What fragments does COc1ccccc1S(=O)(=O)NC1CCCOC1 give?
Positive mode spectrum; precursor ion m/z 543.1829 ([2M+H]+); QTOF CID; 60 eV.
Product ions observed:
<Mz>67.0543 77.0412 85.0659 123.0444 171.0119</Mz>
<relInt>0.58 0.20 0.49 0.24 1.00</relInt>
<assignment>"C5H7+" "" "C5H9O+" "" "C7H7O3S+"</assignment>
CCS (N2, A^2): 210.4
